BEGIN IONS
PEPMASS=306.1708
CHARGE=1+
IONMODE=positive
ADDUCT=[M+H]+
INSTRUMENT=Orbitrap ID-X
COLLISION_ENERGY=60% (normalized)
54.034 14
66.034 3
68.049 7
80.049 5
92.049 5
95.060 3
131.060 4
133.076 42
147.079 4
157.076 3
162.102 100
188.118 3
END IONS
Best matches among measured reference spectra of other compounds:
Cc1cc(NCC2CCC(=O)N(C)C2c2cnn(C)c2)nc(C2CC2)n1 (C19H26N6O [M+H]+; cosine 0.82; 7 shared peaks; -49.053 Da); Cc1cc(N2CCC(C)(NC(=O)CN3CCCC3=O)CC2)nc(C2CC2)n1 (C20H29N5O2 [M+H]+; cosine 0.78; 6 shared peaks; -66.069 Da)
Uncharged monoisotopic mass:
305.1640
Formula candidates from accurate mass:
C10H23N7O2S (+0.4 ppm), C14H24FNO5 (-1.1 ppm), C18H19N5 (-1.7 ppm), C17H23NO4 (+2.7 ppm), C15H28FNS2 (-3.9 ppm); 7 CHNOPSFCl formulas within 5 ppm
Best-fit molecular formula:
C18H19N5
Total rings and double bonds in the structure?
12
Structure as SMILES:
c1ccc2c(c1)ncn2C1CN(c2cc(C)nc(C3CC3)n2)C1
